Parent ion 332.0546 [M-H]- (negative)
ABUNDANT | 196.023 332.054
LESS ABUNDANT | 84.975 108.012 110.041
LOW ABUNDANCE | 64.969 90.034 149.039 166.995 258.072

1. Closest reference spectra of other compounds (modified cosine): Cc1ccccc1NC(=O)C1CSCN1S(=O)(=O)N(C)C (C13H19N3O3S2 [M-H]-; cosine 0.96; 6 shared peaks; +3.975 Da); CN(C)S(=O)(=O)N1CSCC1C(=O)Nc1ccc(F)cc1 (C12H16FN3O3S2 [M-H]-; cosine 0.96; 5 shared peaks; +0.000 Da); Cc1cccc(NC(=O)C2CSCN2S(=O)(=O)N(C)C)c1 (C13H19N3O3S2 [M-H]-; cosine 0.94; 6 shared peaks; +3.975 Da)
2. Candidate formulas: C12H16FN3O3S2 (+0.5 ppm), C11H12F5NO5 (-5.1 ppm), C10H7F4N7O2 (+6.4 ppm), C12H8F5N5O (-9.1 ppm); 87 CHNOPSFCl formulas within 10 ppm
3. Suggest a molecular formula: C12H16FN3O3S2
4. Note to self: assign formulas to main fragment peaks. 196.023 C9H7FNOS-; 110.041 C6H5FN-; 84.975 C3HOS-
5. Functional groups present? amide, sulfonamide, thioether, benzene ring, aryl fluoride
6. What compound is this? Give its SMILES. CN(C)S(=O)(=O)N1CSCC1C(=O)Nc1cccc(F)c1
7. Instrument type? Bruker timsTOF Pro 2
8. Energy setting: stepped 20/40/60 eV
9. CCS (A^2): 169.2
